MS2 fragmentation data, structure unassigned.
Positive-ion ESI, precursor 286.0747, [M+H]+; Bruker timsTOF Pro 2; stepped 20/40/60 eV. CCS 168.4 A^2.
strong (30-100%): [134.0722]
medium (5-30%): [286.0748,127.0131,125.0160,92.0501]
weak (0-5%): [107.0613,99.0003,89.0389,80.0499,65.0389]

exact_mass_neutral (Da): 285.0669. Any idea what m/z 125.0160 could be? C7H6Cl+. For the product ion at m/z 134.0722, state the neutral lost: C8H5ClO. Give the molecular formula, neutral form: C15H12ClN3O. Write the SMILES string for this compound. O=C(Cc1ccc(Cl)cc1)Nc1nc2ccccc2[nH]1.
